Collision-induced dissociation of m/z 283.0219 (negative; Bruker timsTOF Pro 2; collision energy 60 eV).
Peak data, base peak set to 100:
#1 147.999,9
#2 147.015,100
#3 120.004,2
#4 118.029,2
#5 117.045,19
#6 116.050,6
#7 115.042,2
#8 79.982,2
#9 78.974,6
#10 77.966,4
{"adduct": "[M-H]-", "formula": "C11H12N2O3S2", "smiles": "COCc1nc(-c2ccc(S(N)(=O)=O)cc2)cs1"}
